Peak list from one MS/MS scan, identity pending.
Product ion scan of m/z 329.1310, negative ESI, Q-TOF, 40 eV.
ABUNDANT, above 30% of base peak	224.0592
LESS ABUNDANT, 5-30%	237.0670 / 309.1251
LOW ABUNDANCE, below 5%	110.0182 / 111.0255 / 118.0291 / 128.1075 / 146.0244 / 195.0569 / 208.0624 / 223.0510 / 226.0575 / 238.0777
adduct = [M-H]-
formula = C18H19FN2O3
smiles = O=C(c1c(O)cccc1F)N(Cc1ccncc1)CC1CCCO1
